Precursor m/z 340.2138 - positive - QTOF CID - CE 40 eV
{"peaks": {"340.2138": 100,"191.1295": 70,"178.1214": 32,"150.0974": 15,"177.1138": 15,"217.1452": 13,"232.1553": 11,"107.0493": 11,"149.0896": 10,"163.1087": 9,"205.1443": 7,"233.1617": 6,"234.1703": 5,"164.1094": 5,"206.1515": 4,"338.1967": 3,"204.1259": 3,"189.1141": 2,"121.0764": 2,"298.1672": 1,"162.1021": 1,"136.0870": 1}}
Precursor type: [M+H]+
State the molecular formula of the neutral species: C19H25N5O
Structural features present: phenol, tertiary amine, aniline nitrogen, benzene ring, piperazine, pyrrolidine, pyrimidine
Structure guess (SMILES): Oc1cccc(CN2CCN(c3cc(N4CCCC4)ncn3)CC2)c1
What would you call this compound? 3-({4-[6-(pyrrolidin-1-yl)pyrimidin-4-yl]piperazin-1-yl}methyl)phenol
